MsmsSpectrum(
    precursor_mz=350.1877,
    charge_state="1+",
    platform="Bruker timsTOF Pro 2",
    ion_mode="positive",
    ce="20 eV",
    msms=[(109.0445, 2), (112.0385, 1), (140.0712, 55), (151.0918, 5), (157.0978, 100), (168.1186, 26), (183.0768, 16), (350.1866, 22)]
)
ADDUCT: [M+H]+
FORMULA: C18H24FN3O3
SMILES: CC(C)(CNC(=O)NCCCN1C(=O)CCC1=O)c1ccccc1F
